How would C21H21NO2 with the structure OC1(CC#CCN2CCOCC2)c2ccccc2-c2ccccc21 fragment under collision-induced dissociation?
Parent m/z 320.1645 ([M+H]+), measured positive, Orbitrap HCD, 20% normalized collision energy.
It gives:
[45.0334,108] C2H5O+
[56.0494,120] C3H6N+
[72.0442,207] C3H6NO+
[100.0755,382] C5H10NO+
[107.0727,130] C7H9N+
[136.0755,79] C8H10NO+
[137.0833,63] C8H11NO+
[165.0698,168] C13H9+
[215.0856,148] C17H11+
[217.1013,74] C17H13+
[231.1168,416]
[241.1011,119] C19H13+
[274.1227,68] C19H16NO+
[300.1383,401]
[302.1539,999] C21H20NO+
[320.1645,416] C21H22NO2+
